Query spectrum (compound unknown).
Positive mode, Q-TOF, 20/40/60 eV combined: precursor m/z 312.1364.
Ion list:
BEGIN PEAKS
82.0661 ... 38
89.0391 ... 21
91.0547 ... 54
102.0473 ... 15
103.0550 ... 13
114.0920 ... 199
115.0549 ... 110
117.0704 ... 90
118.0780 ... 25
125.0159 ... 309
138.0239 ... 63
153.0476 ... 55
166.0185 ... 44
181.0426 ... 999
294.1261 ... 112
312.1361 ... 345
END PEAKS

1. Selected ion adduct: [M+H]+
2. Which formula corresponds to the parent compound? C16H22ClNO3
3. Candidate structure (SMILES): COC1CC(CO)N(C(=O)c2ccc(C(C)C)c(Cl)c2)C1
4. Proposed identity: [(2S,4S)-1-[3-chloro-4-(propan-2-yl)benzoyl]-4-methoxypyrrolidin-2-yl]methanol
